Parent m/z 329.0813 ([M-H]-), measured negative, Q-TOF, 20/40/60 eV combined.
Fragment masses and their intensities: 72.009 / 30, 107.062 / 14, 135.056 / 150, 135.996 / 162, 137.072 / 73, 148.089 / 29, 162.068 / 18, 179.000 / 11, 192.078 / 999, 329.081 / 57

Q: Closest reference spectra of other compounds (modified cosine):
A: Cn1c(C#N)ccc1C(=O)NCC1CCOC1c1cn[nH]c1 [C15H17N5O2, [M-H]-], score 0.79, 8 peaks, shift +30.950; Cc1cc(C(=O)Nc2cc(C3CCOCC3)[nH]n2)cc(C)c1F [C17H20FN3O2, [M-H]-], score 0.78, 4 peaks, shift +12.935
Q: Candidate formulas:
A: C16H15ClN4O2 (+0.7 ppm), C13H16ClFN4O3 (-2.8 ppm), C17H18N2OS2 (+7.6 ppm); 82 CHNOPSFCl formulas within 10 ppm
Q: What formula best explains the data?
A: C16H15ClN4O2
Q: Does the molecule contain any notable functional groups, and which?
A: amide; nitrile; benzene ring; pyrazole; aryl chloride
Q: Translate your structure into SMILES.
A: N#Cc1ccc(Cl)c(C(=O)NCC2CCOC2c2cn[nH]c2)c1
